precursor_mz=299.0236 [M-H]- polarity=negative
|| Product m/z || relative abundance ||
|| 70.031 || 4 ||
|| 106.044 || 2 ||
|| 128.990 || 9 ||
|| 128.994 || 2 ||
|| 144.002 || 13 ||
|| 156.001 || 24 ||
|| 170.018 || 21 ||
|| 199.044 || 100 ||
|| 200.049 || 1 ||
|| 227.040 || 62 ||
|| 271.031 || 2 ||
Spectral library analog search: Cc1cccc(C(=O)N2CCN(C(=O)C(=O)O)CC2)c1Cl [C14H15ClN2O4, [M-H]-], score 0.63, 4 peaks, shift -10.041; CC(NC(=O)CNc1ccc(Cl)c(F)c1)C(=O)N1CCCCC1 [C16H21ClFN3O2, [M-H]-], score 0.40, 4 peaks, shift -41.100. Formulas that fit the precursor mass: C12H10ClFN2O4 (-1.5 ppm), C12H12O7S (+1.7 ppm), C10H7ClF2N6O (-9.7 ppm); 72 CHNOPSFCl formulas within 10 ppm. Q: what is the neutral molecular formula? C12H10ClFN2O4. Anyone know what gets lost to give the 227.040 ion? C2O3. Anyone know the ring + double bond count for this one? 8. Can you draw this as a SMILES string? O=C(O)C(=O)NC1CCN(c2ccc(Cl)c(F)c2)C1=O. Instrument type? Bruker timsTOF Pro 2. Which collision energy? stepped 20/40/60 eV. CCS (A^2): 172.3.
